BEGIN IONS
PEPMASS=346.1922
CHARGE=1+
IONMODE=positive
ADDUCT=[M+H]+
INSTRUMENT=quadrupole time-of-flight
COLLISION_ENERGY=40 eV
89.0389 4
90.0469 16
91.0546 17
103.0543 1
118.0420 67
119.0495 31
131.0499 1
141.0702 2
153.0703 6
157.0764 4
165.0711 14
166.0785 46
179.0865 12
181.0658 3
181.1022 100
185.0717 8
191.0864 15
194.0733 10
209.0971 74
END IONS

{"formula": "C22H23N3O", "smiles": "O=C(c1cccc(Cn2ccnc2)c1)N1CCCC1Cc1ccccc1"}
